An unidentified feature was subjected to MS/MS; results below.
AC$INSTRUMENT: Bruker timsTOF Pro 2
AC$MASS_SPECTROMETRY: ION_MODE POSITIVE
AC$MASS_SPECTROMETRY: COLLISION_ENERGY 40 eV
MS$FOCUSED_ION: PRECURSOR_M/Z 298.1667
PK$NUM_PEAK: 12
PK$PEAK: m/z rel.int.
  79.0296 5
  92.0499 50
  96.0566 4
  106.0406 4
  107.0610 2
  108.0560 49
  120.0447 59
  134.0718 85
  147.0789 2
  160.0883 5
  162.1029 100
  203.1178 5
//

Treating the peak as [M+H]+ leaves a neutral of 298.1667 - 1.0073 = 297.1594 Da.
The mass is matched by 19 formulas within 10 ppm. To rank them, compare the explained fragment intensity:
C16H19N5O +1.6 ppm, 100%
C13H20FN5O2 -2.3 ppm, 100%
C14H24N3O2P -4.0 ppm, 100%
C13H23N5OS -9.8 ppm, 100%
C15H24ClN3O -4.6 ppm, 99%
Tie-break: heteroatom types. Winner C16H19N5O (+1.6 ppm, RDBE 10); runner-up C13H20FN5O2 needs more element kinds.
Consistent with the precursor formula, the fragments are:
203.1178 C12H15N2O+, loss of C4H5N3
162.1029 C9H12N3+, loss of C7H8N2O
160.0883 C9H10N3+, loss of C7H10N2O
134.0718 C7H8N3+, loss of C9H12N2O
120.0447 C7H6NO+, loss of C9H14N4
108.0560 C5H6N3+, loss of C11H14N2O
96.0566 C4H6N3+, loss of C12H14N2O
92.0499 C6H6N+, loss of C10H14N4O
79.0296 C4H3N2+, loss of C12H17N3O
Observed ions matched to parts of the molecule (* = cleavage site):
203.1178 *CCCC(C*)NC(=O)c1ccc(C)nc1
162.1029 *C1CCCN(c2ncccn2)C1
160.0883 *C1CCCN(c2ncccn2)C1
120.0447 *C(=O)c1ccc(C)nc1
Assigned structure c1(C(=O)NC2CCCN(c3ncccn3)C2)ccc(C)nc1; molecular formula C16H19N5O.
Note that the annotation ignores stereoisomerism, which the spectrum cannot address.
